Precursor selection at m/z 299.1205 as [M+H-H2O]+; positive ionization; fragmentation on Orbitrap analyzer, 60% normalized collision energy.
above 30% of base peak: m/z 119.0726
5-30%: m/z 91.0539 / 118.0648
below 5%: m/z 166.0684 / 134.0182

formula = C17H20N2O2S
smiles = CSc1ccc(C(O)CNC(=O)NCc2ccccc2)cc1
